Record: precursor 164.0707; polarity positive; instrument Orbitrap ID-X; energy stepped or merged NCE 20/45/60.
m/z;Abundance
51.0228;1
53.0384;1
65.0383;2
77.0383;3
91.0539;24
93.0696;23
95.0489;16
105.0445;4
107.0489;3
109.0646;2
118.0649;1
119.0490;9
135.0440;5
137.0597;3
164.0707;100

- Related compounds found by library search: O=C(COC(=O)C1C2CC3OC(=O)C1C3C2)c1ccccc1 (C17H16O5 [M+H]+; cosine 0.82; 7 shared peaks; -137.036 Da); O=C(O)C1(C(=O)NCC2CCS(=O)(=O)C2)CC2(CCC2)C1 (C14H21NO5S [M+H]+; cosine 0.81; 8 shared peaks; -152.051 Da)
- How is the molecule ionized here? [M+H]+
- Neutral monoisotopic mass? 163.0633
- What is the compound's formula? C9H9NO2
- Suggested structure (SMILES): O=C(O)c1ccc2c(c1)CNC2
- Compound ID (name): Isoindoline-5-carboxylic acid
